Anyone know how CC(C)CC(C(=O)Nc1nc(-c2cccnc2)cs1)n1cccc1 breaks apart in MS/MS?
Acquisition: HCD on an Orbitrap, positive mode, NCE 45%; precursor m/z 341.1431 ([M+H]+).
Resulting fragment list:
(68.0493,41) (C4H6N+)
(80.0494,999) (C5H6N+)
(94.0650,304) (C6H8N+)
(136.1120,477) (C9H14N+)
(178.0434,246) (C8H8N3S+)
(190.0434,32) (C9H8N3S+)
(204.0227,172) (C9H6N3OS+)
(246.1060,240) (C13H16N3S+)
(341.1430,22) (C18H21N4OS+)
